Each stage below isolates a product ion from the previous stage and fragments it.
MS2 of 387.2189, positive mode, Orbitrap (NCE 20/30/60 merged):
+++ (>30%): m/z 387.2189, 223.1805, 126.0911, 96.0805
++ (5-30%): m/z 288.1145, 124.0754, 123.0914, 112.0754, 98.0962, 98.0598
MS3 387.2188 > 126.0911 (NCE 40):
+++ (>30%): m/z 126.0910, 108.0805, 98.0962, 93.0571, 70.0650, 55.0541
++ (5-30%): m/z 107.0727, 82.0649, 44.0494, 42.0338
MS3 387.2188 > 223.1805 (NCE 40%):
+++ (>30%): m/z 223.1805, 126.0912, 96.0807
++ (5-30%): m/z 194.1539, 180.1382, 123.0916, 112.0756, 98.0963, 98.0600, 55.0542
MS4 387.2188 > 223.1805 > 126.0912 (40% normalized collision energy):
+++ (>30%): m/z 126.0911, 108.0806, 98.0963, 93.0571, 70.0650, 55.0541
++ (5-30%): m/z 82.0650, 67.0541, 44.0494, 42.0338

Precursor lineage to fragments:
C21H28FN4O2+ -(C14H16FN3O)-> C7H12NO+
C21H28FN4O2+ -(C8H5FN2O)-> C13H23N2O+ -(C6H11N)-> C7H12NO+
Selected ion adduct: [M+H]+. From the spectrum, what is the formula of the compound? C21H27FN4O2. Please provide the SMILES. O=C(NC1CCCCC1)C1CCN(Cc2noc(-c3ccc(F)cc3)n2)CC1.
